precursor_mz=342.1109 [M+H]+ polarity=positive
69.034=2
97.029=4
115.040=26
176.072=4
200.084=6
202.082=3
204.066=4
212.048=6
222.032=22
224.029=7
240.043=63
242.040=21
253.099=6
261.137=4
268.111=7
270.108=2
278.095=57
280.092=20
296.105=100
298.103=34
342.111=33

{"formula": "C16H20ClNO5", "fragments": "296.105 C15H19ClNO3+; 278.095 C15H17ClNO2+; 268.111 C14H19ClNO2+; 240.043 C11H11ClNO3+; 222.032 C11H9ClNO2+; 212.048 C10H11ClNO2+; 200.084 C10H15ClNO+; 115.040 C5H7O3+", "smiles": "CC(C)COc1ccc(NC(=O)C2(C(=O)O)CCCO2)cc1Cl", "instrument": "Bruker timsTOF Pro 2", "collision_energy": "20 eV", "ccs": "186.3"}
